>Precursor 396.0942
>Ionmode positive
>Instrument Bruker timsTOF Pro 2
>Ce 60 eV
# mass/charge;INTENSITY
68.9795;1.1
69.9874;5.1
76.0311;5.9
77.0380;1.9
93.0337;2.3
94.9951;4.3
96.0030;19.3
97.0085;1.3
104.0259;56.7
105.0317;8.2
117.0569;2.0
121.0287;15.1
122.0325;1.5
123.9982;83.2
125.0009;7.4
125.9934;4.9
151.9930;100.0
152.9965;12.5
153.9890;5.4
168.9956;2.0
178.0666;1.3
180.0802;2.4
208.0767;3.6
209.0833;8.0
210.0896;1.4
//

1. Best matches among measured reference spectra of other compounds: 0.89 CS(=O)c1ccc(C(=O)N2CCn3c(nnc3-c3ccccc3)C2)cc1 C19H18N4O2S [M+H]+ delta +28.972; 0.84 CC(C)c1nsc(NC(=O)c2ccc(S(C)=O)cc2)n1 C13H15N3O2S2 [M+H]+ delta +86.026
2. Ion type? [M+H]+
3. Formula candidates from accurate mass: C18H21NO5S2 (+2.0 ppm), C12H23F2NO7S2 (-3.7 ppm), C18H19Cl2F4N (+9.8 ppm); 169 CHNOPSFCl formulas within 10 ppm
4. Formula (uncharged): C18H21NO5S2
5. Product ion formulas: 208.0767 C14H10NO+; 151.9930 C7H4O2S+; 123.9982 C6H4OS+; 104.0259 C7H4O+; 96.0030 C5H4S+; 94.9951 C5H3S+; 76.0311 C6H4+
6. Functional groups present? amide; sulfone; benzene ring
7. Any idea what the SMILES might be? CC(C)S(=O)(=O)c1ccc(C(=O)N(C)c2ccc(S(C)(=O)=O)cc2)cc1
